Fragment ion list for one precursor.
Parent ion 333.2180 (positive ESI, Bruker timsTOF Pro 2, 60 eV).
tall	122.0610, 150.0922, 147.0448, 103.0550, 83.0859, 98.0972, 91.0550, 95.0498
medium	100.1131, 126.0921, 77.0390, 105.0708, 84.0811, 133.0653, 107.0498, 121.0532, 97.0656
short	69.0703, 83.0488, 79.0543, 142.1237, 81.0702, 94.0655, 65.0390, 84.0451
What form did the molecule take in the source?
[M+H]+
What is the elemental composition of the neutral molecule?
C19H28N2O3
Tentative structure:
CCOc1ccccc1C(CC(=O)N1CCC(C)CC1)NC(C)=O
